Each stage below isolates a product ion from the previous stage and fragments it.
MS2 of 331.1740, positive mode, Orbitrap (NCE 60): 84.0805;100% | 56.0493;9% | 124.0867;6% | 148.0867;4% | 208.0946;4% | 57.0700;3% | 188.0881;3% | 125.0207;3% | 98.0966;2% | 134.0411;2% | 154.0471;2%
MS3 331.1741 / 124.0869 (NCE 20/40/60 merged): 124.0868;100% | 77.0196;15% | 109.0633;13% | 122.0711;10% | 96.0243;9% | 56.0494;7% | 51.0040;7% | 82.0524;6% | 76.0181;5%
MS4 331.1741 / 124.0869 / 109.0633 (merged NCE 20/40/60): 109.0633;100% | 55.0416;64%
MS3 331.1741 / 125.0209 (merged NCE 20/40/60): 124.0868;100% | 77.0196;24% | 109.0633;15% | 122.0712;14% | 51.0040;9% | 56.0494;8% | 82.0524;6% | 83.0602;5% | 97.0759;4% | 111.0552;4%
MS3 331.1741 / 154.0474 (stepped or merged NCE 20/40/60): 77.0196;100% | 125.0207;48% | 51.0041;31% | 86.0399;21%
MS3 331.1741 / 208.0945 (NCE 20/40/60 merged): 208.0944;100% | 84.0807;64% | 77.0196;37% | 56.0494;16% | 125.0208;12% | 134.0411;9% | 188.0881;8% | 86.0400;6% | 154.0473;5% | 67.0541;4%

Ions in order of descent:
C15H22F3N4O+, minus C9H12F3NO gives C6H10N3+, minus CH3 gives C5H7N3+
C15H22F3N4O+, minus C11H18N4 gives C4H4F3O+
C15H22F3N4O+, minus C10H15N3 gives C5H7F3NO+
C15H22F3N4O+, minus C6H9N3 gives C9H13F3NO+
- Determine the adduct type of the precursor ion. [M+H]+
- Formula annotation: C15H21F3N4O
- Compound: 4,4,4-trifluoro-1-{3-[methyl(5-methylpyrimidin-2-yl)amino]piperidin-1-yl}butan-1-one
- Structural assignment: n1cc(C)cnc1N(C)C1CCCN(C(=O)CCC(F)(F)F)C1
